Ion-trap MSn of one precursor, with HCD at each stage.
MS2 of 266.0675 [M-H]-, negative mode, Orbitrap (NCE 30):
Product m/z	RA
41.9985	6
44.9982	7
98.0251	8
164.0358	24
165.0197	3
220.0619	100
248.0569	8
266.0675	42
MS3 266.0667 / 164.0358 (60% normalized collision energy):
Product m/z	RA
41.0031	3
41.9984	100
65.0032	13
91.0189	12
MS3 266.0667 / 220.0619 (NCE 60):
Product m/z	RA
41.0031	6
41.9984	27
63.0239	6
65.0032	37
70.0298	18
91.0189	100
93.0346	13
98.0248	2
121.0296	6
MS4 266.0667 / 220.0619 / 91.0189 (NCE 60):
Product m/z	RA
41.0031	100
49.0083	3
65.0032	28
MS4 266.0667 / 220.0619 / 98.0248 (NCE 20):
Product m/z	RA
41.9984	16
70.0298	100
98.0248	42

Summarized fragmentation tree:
C12H12NO6-, minus C4H6O3 gives C8H6NO3-
C12H12NO6-, minus CH2O2 gives C11H10NO4-, minus C5H7NO3 gives C6H3O-
C12H12NO6-, minus CH2O2 gives C11H10NO4-, minus C7H6O2 gives C4H4NO2-
FORMULA	C12H13NO6
SMILES	CC(O)(CNC(=O)c1ccc2c(c1)OCO2)C(=O)O
